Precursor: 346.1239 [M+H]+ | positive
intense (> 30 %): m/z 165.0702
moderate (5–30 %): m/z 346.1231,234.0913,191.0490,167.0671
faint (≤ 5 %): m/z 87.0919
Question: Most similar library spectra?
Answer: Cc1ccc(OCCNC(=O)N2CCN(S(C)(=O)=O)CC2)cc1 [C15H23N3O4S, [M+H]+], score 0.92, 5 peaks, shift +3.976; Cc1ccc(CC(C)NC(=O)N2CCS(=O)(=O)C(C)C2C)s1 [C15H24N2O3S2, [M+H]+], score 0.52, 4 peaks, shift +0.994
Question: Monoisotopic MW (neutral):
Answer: 345.1159
Question: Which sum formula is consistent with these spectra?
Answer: C14H20FN3O4S
Question: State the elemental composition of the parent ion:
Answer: C14H21FN3O4S+
Question: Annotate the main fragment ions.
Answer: 234.0913 C8H16N3O3S+, 87.0919 C4H11N2+
Question: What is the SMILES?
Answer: CS(=O)(=O)N1CCN(C(=O)NCCOc2ccc(F)cc2)CC1
Question: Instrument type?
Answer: Bruker timsTOF Pro 2
Question: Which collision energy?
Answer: 20 eV
Question: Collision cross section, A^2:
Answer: 172.6
